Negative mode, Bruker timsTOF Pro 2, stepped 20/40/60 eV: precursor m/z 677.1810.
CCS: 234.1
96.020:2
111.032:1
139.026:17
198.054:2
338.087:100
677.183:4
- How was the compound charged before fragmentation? [2M-H]-
- Exact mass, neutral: 339.0943
- Empirical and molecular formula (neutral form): C14H12F3N5O2
- Key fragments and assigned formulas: 338.087 C14H11F3N5O2-, 139.026 C4H3N4O2-
- Inferred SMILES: Cn1c(C(=O)NCc2n[nH]c(=O)[nH]2)cc2cc(C(F)(F)F)ccc21
